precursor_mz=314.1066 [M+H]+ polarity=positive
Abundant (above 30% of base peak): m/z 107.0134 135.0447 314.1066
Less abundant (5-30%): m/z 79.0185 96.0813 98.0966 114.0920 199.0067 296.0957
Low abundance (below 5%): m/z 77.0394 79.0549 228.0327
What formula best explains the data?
C14H19NO5S
Unsaturation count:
6
Give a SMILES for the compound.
CC1CN(S(=O)(=O)c2cccc3c2OCCO3)CC1CO
Instrument:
Bruker timsTOF Pro 2
CE:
20/40/60 eV combined
CCS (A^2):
162.5
